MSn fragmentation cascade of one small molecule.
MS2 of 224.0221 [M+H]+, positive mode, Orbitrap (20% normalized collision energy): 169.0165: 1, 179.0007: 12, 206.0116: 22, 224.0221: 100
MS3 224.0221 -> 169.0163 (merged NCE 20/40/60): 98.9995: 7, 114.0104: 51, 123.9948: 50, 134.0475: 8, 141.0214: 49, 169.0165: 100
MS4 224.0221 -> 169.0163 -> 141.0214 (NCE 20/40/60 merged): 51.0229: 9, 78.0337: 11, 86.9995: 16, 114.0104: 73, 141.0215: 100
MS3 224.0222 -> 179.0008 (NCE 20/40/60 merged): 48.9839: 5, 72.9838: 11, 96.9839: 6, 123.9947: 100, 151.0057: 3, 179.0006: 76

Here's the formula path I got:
C9H7ClN3O2+ -(C2HNO)-> C7H6ClN2O+ -(CO)-> C6H6ClN2+
C9H7ClN3O2+ -(CH3NO)-> C8H4ClN2O+
1. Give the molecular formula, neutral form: C9H6ClN3O2
2. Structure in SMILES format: O=C(O)c1cc(Cl)ccc1-n1cncn1
3. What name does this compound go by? 5-CHLORO-2-(1H-1,2,4-TRIAZOL-1-YL)BENZOIC ACID
